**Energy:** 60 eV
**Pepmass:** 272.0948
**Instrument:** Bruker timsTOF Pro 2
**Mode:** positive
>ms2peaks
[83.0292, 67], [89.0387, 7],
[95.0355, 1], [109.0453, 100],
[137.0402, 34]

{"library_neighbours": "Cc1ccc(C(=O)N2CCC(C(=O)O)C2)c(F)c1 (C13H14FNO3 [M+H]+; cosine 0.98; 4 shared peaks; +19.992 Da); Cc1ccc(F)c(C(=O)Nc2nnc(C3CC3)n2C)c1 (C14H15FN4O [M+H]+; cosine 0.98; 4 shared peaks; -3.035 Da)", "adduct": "[M+H]+", "formula": "C13H10FN5O", "name": "2-fluoro-4-methyl-N-{[1,2,4]triazolo[1,5-a]pyrimidin-7-yl}benzamide", "smiles": "Cc1ccc(C(=O)Nc2ccnc3ncnn23)c(F)c1"}
